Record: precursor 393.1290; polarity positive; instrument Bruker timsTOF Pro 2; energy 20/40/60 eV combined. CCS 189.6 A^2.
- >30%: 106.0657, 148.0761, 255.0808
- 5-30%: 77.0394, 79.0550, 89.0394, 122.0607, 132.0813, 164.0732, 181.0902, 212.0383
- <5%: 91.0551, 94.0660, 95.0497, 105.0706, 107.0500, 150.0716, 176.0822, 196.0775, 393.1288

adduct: [M+H]+
candidate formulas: C17H15F3N6O2 (+2.2 ppm), C19H21FN2O4S (+2.8 ppm), C20H14F2N6O (+5.1 ppm); 160 CHNOPSFCl formulas within 10 ppm
formula: C19H21FN2O4S
precursor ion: C19H22FN2O4S+
fragments: 150.0716 C9H9FN+; 148.0761 C9H10NO+; 132.0813 C9H10N+
smiles: CC(=O)NCc1ccc(S(=O)(=O)N2CCOCC2c2cccc(F)c2)cc1
